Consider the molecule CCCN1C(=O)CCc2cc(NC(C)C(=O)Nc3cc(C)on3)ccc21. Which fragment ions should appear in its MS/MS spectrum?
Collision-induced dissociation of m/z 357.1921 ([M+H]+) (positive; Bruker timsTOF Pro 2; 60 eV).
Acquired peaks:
>30%: m/z 133.077 147.092 162.079 189.103
5-30%: m/z 119.072 130.066 132.069 134.084
CCS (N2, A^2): 194.6
